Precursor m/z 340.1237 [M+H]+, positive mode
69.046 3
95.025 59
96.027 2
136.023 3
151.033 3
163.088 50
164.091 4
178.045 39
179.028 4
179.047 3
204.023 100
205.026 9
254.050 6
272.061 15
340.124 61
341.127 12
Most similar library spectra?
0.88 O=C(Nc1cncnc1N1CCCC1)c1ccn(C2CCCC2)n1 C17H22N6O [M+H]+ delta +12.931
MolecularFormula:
C17H17N5OS
Identify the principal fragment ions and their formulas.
272.061 C12H10N5OS+, 204.023 C9H6N3OS+, 178.045 C8H8N3S+, 163.088 C9H11N2O+, 95.025 C4H3N2O+
Calculate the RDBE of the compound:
12
SMILES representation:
O=C(Nc1nc(-c2cccnc2)cs1)c1ccn(C2CCCC2)n1
MS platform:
Bruker timsTOF Pro 2
Energy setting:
40 eV
CCS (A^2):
191.4
